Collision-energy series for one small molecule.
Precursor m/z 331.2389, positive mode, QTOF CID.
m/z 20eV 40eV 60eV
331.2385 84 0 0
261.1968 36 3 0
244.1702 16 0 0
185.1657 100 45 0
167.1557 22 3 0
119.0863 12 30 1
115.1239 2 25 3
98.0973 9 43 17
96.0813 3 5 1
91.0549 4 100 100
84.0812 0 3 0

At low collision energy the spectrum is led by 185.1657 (C10H21N2O+); at high energy, 91.0549 (C7H7+) takes over.
adduct	[M+H]+
fragments	261.1968 C16H25N2O+, 244.1702 C16H22NO+, 185.1657 C10H21N2O+, 167.1557 C10H19N2+, 119.0863 C9H11+, 115.1239 C6H15N2+, 98.0973 C6H12N+, 91.0549 C7H7+
formula	C20H30N2O2
smiles	CCCC(=O)NCC1CCCN(C(=O)C(CC)c2ccccc2)C1
